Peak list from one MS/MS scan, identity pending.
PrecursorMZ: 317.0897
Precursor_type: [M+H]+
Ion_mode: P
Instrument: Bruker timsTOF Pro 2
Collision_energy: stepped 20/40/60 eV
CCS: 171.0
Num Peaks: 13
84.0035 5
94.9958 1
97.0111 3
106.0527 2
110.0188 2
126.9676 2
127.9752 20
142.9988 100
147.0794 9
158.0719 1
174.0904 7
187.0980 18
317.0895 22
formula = C15H16N4S2
smiles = CSc1ccc(CNc2cccc(-c3n[nH]c(C)n3)c2)s1
